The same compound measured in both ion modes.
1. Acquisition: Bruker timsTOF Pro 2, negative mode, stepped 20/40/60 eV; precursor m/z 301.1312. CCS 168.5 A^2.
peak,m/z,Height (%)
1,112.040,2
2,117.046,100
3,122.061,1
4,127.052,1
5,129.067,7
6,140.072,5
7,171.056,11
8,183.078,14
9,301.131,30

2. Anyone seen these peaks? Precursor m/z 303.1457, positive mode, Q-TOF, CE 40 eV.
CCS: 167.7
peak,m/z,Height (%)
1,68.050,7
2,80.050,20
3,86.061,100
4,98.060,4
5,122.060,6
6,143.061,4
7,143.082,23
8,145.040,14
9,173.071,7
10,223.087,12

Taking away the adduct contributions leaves 302.1385 from 301.1312 as [M-H]-; 302.1384 from 303.1457 as [M+H]+.
formula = C15H18N4O3
fragments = from the [M-H]- precursor, 183.078 C8H11N2O3-; 171.056 C10H7N2O-; 140.072 C7H10NO2-; 129.067 C5H9N2O2-; 117.046 C7H5N2-
smiles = N#Cc1ccccc1NC(=O)CCN1CC(O)CC1C(N)=O
